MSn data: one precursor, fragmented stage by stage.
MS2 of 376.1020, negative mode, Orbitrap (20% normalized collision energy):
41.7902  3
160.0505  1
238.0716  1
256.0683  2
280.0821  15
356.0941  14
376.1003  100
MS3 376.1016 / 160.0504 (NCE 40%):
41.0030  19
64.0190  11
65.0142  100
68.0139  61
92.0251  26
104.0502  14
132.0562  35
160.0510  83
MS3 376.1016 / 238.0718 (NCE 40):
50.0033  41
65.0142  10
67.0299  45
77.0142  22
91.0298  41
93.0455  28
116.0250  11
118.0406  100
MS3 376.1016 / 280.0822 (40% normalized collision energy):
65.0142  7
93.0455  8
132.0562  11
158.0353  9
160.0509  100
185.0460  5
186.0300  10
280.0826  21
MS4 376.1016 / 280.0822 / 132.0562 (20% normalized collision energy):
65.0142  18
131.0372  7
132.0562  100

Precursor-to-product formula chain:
C17H13F3N5O2-, minus C9H6N5O2 gives C8H7F3-
C17H13F3N5O2-, minus C5H5F3O gives C12H8N5O-
C17H13F3N5O2-, minus C5H4O2 gives C12H9F3N5-, minus C5H3F3N2 gives C7H6N3-
ADDUCT: [M-H]-
FORMULA: C17H14F3N5O2
SMILES: O=C(Nc1cccnc1)c1cnn2c1NC(c1ccco1)CC2C(F)(F)F
